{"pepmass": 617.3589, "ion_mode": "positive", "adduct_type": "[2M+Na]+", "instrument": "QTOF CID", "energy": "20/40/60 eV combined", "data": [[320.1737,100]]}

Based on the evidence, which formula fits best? C18H23N3O
